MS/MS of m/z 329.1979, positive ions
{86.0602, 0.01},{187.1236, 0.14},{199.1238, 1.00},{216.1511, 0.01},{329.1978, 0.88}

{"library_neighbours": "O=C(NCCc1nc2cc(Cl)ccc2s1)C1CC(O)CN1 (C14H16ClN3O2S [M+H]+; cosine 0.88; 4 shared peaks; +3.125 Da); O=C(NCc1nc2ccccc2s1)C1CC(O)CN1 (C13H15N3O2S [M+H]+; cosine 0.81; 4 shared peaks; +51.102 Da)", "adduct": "[M+H]+", "neutral_mass": "328.1899", "formula": "C18H24N4O2", "rdbe": "9", "smiles": "CC(C)c1nn(-c2ccccc2)cc1CNC(=O)C1COCCN1", "instrument": "Bruker timsTOF Pro 2", "collision_energy": "20 eV", "ccs": "183.8"}
